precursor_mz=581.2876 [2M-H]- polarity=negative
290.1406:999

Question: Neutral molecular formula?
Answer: C16H21NO4
Question: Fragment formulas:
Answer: 290.1406 C16H20NO4-
Question: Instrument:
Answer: Bruker timsTOF Pro 2
Question: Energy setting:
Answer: 20 eV
Question: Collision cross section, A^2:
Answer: 241.7
